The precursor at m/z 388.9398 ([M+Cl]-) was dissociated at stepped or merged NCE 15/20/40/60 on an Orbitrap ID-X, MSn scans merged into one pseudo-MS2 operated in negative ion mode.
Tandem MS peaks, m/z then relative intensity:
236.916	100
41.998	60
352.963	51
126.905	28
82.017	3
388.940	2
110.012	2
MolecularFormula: C9H11IN2O5. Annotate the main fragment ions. 352.963 C9H10IN2O5-, 236.916 C4H2IN2O2-, 126.905 I-, 41.998 CNO-. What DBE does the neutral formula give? 5. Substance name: idoxuridine. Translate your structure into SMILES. O=c1[nH]c(=O)n(C2CC(O)C(CO)O2)cc1I.
